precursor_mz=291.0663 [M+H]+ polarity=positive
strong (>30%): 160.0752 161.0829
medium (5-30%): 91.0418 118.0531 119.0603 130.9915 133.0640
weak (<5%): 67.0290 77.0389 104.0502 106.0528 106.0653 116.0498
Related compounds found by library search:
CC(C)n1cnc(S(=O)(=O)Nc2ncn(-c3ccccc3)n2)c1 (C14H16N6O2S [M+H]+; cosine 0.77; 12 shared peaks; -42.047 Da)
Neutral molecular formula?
C11H10N6O2S
Substructure-indicative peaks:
77.0389 = phenyl
Does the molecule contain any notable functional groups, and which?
sulfonamide; benzene ring; imidazole
Structure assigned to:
N-(1-phenyl-1H-1,2,4-triazol-3-yl)-1H-imidazole-4-sulfonamide
Inferred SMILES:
O=S(=O)(Nc1ncn(-c2ccccc2)n1)c1c[nH]cn1
MS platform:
Bruker timsTOF Pro 2
Which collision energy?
40 eV
Collision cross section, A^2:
164.3
